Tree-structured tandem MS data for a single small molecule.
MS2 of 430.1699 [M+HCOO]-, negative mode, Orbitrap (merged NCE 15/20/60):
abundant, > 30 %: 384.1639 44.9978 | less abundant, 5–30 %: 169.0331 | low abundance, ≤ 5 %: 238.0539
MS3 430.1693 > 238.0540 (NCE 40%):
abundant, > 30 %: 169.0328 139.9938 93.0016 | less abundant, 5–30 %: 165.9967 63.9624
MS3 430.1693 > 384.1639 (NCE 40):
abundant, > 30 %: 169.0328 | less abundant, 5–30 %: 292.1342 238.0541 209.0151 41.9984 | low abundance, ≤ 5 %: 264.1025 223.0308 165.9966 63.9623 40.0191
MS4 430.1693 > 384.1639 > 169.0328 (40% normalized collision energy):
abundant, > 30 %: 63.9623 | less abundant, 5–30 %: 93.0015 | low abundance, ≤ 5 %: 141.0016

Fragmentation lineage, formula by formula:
C23H28NO5S- -(C12H16O2)-> C11H12NO3S-
C23H28NO5S- -(CH2O2)-> C22H26NO3S- -(C14H17NO)-> C8H9O2S-
Elemental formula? C22H27NO3S
Suggested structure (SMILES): CCS(=O)(=O)c1ccc(C(C)NC(=O)C2(c3cccc(C)c3)CCC2)cc1
